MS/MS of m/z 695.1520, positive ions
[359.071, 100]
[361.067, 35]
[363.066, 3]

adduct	[2M+Na]+
formula	C15H17ClN4OS
precursor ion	C30H34Cl2N8NaO2S2+
instrument	Bruker timsTOF Pro 2
collision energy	40 eV
ccs	262.0
